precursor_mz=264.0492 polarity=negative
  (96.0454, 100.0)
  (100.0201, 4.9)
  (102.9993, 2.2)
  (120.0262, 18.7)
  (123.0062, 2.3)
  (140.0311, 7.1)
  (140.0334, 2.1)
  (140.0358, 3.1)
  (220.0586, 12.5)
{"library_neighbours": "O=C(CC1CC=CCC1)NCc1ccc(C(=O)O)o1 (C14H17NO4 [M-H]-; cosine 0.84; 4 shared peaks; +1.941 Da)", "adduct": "[M-H]-", "neutral_mass": "265.0562", "formula": "C10H10F3NO4", "precursor_ion": "C10H9F3NO4-", "fragments": "220.0586 C9H9F3NO2-, 120.0262 C4H4F2NO-, 96.0454 C5H6NO-", "neutral_losses": "CO2 (carbon dioxide) to 220.0586", "smiles": "OC(=O)c1ccc(CNC(=O)CCC(F)(F)F)o1", "instrument": "Bruker timsTOF Pro 2", "collision_energy": "20 eV", "ccs": "163.2"}
